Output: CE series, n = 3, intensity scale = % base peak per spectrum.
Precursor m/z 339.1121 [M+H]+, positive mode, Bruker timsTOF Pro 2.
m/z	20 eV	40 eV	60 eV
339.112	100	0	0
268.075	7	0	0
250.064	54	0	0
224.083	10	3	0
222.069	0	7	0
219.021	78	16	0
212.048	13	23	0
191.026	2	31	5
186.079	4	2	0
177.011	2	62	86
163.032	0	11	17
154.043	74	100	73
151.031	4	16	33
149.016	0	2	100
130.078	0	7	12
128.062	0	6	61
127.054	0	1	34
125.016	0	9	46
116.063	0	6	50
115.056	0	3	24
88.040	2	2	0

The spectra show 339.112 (C16H20ClN2O4+) as the strongest signal at low energy, with 149.016 (C9H6Cl+) taking its place at high energy.
Main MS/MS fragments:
250.064 C13H13ClNO2+; 219.021 C12H8ClO2+; 212.048 C10H11ClNO2+; 191.026 C11H8ClO+; 177.011 C10H6ClO+; 163.032 C10H8Cl+; 154.043 C8H9ClN+; 151.031 C9H8Cl+
Formula:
C16H19ClN2O4
Tentative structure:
CN(CC(=O)O)C(=O)C1CCC(=O)N(C)C1c1cccc(Cl)c1
Which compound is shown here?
2-{1-[2-(3-chlorophenyl)-1-methyl-6-oxopiperidin-3-yl]-N-methylformamido}acetic acid
